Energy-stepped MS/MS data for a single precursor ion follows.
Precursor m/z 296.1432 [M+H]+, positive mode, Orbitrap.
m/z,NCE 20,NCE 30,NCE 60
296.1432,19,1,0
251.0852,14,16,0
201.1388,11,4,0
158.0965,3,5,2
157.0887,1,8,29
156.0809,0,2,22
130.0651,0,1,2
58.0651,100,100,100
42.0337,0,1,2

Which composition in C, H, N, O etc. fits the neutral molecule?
C14H21N3O2S
Is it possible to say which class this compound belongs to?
Tryptamines and derivatives
Canonical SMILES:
N(C)(C)CCc1c[nH]c2ccc(CS(=O)(=O)NC)cc12
Name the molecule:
sumatriptan
